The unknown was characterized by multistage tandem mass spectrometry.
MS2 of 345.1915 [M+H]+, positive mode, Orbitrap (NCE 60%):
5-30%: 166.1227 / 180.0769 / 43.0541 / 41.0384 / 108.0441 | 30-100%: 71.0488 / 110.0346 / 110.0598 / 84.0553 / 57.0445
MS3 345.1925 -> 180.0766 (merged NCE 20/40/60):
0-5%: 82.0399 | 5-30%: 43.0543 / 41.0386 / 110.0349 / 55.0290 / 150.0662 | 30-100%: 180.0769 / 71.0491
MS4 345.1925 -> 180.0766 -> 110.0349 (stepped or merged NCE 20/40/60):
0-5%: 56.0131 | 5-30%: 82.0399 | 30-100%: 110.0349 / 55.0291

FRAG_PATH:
C18H25N4O3+ -(C10H15NO)-> C8H10N3O2+ -(C4H6O)-> C4H4N3O+
1. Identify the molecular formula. C18H24N4O3
2. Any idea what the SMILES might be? CCCCOc1ccc(NC(=O)Nc2cnn(C3CCOC3)c2)cc1
